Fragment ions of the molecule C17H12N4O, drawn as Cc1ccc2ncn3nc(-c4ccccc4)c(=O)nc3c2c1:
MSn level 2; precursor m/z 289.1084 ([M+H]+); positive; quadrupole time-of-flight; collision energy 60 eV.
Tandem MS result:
77.039 (279, C6H5+), 89.039 (999), 90.034 (41), 103.054 (24), 104.050 (137), 116.050 (956), 131.061 (44), 143.061 (627)
Collision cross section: 163.6
